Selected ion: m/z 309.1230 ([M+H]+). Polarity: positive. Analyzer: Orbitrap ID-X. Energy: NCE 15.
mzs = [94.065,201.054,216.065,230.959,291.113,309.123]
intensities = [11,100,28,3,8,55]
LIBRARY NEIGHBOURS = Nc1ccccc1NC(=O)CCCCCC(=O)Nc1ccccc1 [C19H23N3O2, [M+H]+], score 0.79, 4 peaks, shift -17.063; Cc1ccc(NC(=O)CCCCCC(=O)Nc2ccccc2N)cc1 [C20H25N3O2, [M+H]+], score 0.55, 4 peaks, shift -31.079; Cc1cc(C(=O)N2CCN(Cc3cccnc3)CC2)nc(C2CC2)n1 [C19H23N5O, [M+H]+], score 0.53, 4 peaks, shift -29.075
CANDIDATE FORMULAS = C6H16F4N8S (+0.8 ppm), C18H16N2O3 (-1.2 ppm), C13H16F4N2O2 (+3.0 ppm), C11H22ClN4O2P (-3.8 ppm), C11H13FN8O2 (+3.8 ppm); 23 CHNOPSFCl formulas within 5 ppm
FORMULA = C18H16N2O3
SMILES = C(NCc1ccc(-c2cccc(C(=O)O)c2)o1)c1cccnc1
